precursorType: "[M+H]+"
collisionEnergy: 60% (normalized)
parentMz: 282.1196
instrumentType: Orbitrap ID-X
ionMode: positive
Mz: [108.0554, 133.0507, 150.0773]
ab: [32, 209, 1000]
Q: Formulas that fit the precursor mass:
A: C11H15N5O4 (-0.3 ppm), C11H21ClFN3S (-2.0 ppm), C13H22Cl2FN (+3.5 ppm), C12H16FN5S (+4.5 ppm); 9 CHNOPSFCl formulas within 5 ppm
Q: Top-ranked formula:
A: C11H15N5O4
Q: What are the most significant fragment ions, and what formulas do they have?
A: 150.0773 C6H8N5+; 133.0507 C6H5N4+
Q: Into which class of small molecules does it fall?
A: Purine nucleosides
Q: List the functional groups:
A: alcohol; imidazole; pyrimidine
Q: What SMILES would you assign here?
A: Cc1nc(N)c2ncn(C3OC(CO)C(O)C3O)c2n1
Q: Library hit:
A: 2-Methyladenosine
